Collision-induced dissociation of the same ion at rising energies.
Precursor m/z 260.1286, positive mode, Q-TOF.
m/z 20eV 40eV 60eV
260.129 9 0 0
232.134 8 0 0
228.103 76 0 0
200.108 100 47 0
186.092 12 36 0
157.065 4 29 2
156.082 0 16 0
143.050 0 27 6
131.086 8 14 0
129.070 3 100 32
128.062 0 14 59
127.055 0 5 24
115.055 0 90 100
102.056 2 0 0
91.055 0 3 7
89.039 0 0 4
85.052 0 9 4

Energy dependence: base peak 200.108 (C13H14NO+) at low CE -> 115.055 (C9H7+) at high CE.
{"adduct": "[M+H]+", "fragments": "228.103 C14H14NO2+, 200.108 C13H14NO+, 186.092 C12H12NO+, 157.065 C11H9O+, 156.082 C11H10N+, 143.050 C10H7O+, 131.086 C10H11+, 129.070 C10H9+", "formula": "C15H17NO3", "smiles": "COCCN1C(=O)CC2(CCc3ccccc32)C1=O"}
